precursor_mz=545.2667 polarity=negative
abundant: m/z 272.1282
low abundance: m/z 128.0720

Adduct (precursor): [2M-H]-
Neutral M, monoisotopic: 273.1365
So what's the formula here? C16H19NO3
Structure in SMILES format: O=C(NC1(C(=O)O)CCCC1)C1CCc2ccccc21
MS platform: Bruker timsTOF Pro 2
Energy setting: 20 eV
Collision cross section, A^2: 240.6
